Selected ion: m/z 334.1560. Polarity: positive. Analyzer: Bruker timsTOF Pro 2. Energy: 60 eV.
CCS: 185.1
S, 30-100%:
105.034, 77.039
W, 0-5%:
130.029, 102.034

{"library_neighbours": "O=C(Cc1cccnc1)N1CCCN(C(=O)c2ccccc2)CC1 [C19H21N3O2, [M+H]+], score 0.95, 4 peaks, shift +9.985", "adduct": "[M+H]+", "candidate_formulas": "C10H20FN9OS (-2.5 ppm), C20H19N3O2 (+3.0 ppm), C13H26ClF2NO4 (-9.4 ppm); 47 CHNOPSFCl formulas within 10 ppm", "formula": "C20H19N3O2", "diagnostic_ions": "105.034 = benzoyl; 77.039 = phenyl", "smiles": "N#Cc1cccc(C(=O)NC2CCCN(C(=O)c3ccccc3)C2)c1", "name": "N-(1-benzoylpiperidin-3-yl)-3-cyanobenzamide"}
